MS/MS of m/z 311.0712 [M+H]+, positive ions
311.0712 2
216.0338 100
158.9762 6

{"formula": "C15H16Cl2N2O", "precursor_ion": "C15H17Cl2N2O+", "groups": "secondary amine; benzene ring; pyridine; aryl chloride", "smiles": "CC(CNCc1cccc(Cl)c1Cl)Oc1ccccn1", "instrument": "Orbitrap ID-X", "collision_energy": "15% (normalized)"}
